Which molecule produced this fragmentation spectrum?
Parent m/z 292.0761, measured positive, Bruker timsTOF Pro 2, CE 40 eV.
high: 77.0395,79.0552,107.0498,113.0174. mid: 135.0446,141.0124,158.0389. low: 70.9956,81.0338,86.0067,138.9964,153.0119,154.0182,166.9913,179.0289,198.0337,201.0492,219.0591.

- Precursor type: [M+H]+
- Neutral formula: C13H13N3O3S
- Inferred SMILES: s1cc(CC(N)=O)nc1NC(=O)C1CC1c1ccco1
